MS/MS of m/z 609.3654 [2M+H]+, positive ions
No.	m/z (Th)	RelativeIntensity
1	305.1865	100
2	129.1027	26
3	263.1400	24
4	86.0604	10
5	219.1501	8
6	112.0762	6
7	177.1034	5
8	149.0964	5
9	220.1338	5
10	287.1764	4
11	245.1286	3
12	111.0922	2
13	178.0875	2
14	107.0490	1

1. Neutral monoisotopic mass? 304.1787
2. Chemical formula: C17H24N2O3
3. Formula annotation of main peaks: 305.1865 C17H25N2O3+, 263.1400 C14H19N2O3+, 219.1501 C13H19N2O+, 177.1034 C10H13N2O+, 149.0964 C10H13O+, 129.1027 C6H13N2O+, 112.0762 C6H10NO+, 86.0604 C4H8NO+
4. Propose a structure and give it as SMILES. CC1CC(=O)NCCN1C(=O)Cc1cccc(OC(C)C)c1
5. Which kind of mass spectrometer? Bruker timsTOF Pro 2
6. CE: stepped 20/40/60 eV
7. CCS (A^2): 241.4
